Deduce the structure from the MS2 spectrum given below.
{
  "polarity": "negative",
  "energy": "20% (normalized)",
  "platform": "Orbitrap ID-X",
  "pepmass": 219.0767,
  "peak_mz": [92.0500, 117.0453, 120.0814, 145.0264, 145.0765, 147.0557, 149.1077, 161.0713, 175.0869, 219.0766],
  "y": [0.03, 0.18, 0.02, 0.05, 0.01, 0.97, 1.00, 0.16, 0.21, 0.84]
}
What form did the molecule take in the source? [M-H]-. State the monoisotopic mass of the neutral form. 220.0848. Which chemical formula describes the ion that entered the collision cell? C11H11N2O3-. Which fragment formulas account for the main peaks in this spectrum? 175.0869 C10H11N2O-; 161.0713 C9H9N2O-; 147.0557 C8H7N2O-; 117.0453 C7H5N2-. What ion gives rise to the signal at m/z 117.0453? C7H5N2-. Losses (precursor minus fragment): CO2 (carbon dioxide) to 175.0869. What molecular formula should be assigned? C11H12N2O3. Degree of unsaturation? 7. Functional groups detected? carboxylic acid, benzene ring, imidazole. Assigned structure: CCn1c(=O)n(CC(=O)O)c2ccccc21.
